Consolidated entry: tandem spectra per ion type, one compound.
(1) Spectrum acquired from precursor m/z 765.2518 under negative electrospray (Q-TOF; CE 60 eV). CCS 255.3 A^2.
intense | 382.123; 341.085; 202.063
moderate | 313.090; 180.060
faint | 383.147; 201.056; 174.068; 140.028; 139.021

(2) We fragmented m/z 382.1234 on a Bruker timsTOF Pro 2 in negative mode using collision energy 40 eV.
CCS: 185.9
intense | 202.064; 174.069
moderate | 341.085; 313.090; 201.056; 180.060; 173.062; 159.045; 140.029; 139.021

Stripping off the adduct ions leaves 383.1295 from 765.2518 as [2M-H]-; 383.1307 from 382.1234 as [M-H]-.
1. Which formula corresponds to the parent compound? C20H21N3O3S
2. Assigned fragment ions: from the [M-H]- precursor, 341.085 C17H15N3O3S-, 201.056 C12H9O3-, 180.060 C8H10N3S-, 159.045 C10H7O2-, 140.029 C5H6N3S-
3. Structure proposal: C=CCn1c(SCc2cc(=O)oc3cc(O)c(CC)cc23)nnc1C1CC1
